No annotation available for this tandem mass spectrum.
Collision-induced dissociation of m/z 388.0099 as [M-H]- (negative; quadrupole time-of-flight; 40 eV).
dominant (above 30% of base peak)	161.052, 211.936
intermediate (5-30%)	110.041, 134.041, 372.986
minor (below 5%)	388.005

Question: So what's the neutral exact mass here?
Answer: 389.0175
Question: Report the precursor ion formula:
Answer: C17H12BrFN3O2-
Question: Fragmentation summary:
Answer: 372.986 C16H9BrFN3O2-; 211.936 C7H3BrNO2-; 161.052 C9H6FN2-
Question: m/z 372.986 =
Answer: C16H9BrFN3O2-
Question: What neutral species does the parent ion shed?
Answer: CH3 (a methyl radical) to 372.986
Question: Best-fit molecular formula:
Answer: C17H13BrFN3O2
Question: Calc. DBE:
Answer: 12
Question: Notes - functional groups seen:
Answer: amide; methoxy; benzene ring; pyrazole; aryl fluoride; aryl bromide
Question: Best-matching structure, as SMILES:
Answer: COc1ccc(Br)cc1NC(=O)c1ccn(-c2ccc(F)cc2)n1
Question: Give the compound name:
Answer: N-(5-bromo-2-methoxyphenyl)-1-(4-fluorophenyl)-1H-pyrazole-3-carboxamide
